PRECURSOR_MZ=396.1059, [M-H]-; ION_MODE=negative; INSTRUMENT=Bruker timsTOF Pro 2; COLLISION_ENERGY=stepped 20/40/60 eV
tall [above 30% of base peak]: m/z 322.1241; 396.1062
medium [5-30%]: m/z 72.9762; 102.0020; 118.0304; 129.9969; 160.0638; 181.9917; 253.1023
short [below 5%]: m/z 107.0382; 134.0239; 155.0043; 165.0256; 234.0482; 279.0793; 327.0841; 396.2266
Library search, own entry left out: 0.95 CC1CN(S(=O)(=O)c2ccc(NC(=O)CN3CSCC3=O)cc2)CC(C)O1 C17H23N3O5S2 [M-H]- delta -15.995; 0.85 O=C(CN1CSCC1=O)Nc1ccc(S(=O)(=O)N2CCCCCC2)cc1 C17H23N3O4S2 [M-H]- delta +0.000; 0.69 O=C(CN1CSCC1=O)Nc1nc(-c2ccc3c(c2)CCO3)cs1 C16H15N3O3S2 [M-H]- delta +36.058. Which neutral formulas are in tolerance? C17H23N3O4S2 (+0.4 ppm), C17H24ClN5S2 (-7.5 ppm), C18H21F2N3OS2 (+9.5 ppm), C22H23NO2S2 (-9.7 ppm); 162 CHNOPSFCl formulas within 10 ppm. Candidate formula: C17H23N3O4S2. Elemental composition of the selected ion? C17H22N3O4S2-. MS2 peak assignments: 322.1241 C15H20N3O3S-; 253.1023 C12H17N2O2S-; 129.9969 C4H4NO2S-; 118.0304 C7H4NO-; 72.9762 C2HOS-. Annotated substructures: amide, lactam, sulfonamide, thioether, benzene ring, piperidine. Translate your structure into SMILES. CC1CCN(S(=O)(=O)c2ccc(NC(=O)CN3CSCC3=O)cc2)CC1.
